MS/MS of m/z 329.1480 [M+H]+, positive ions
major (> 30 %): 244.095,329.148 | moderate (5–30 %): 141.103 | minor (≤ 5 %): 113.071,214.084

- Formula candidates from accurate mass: C16H19F3N2O2 (+2.6 ppm), C10H21FN4O7 (+4.0 ppm), C19H18F2N2O (+6.1 ppm), C22H17FN2 (+9.6 ppm); 50 CHNOPSFCl formulas within 10 ppm
- Molecular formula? C16H19F3N2O2
- Main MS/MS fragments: 244.095 C12H13F3NO+, 141.103 C7H13N2O+
- 2D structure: O=C(CN1CCOC(c2ccccc2C(F)(F)F)C1)NC1CC1
- MS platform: Bruker timsTOF Pro 2
- Collision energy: 20 eV
- CCS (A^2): 174.2
